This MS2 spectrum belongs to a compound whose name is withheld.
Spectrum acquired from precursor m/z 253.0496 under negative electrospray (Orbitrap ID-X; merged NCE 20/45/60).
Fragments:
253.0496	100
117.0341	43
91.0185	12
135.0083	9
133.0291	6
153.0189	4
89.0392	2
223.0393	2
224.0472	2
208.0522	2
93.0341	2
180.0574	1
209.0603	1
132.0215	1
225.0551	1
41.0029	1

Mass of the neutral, [M-H]- basis: 253.0496 + 1.0073 = 254.0569 Da
A 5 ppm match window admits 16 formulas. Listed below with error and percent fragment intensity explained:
C13H12F2OS -3.2 ppm, 88%
C15H10O4 -4.1 ppm, 100%
C6H12FN4O4P -4.5 ppm, 100%
Tied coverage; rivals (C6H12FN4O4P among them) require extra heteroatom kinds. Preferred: C15H10O4, -4.1 ppm, RDBE 11.
Assign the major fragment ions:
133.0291 C8H5O2-, loss of C7H4O2
117.0341 C8H5O-, loss of C7H4O3
91.0185 C6H3O-, loss of C9H6O3
Likely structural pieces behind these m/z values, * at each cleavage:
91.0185 *c1ccc(O)cc1
npclassifier: Shikimates and Phenylpropanoids / Flavonoids / Flavones
Taxonomic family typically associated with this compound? Fabaceae
Matched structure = 7,4'-Dihydroxyflavone, C15H10O4, O=c1cc(-c2ccc(O)cc2)oc2cc(O)ccc12
